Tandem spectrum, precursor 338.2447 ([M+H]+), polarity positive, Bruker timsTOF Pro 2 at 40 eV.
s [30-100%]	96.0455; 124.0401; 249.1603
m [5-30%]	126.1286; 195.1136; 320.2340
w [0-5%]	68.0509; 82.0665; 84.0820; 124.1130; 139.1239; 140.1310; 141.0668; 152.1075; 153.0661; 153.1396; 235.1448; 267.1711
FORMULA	C18H31N3O3
SMILES	CCC1CN(C(=O)c2oc(C)nc2C)C(CC)CN1CC(C)(C)O
